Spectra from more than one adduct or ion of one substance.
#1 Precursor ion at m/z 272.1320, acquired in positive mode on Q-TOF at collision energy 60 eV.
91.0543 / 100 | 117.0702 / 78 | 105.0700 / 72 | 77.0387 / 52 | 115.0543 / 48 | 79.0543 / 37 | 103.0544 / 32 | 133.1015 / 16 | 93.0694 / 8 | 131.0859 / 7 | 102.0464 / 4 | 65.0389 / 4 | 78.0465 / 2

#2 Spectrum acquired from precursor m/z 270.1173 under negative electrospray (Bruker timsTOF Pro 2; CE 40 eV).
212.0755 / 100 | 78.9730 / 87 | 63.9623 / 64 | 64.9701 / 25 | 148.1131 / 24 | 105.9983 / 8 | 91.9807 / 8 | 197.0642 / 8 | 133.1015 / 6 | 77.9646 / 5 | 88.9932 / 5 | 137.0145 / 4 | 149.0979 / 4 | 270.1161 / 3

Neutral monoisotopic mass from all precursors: 271.1247 from 272.1320 as [M+H]+, 271.1246 from 270.1173 as [M-H]-.
Formula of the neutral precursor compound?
C13H21NO3S
Product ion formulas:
from the [M+H]+ precursor, 133.1015 C10H13+, 131.0859 C10H11+, 117.0702 C9H9+, 115.0543 C9H7+, 77.0387 C6H5+
Deduced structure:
Cc1cc(C)c(C)c(S(=O)(=O)NCC(C)O)c1C
Which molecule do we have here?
N-(2-hydroxypropyl)-2,3,5,6-tetramethylbenzene-1-sulfonamide
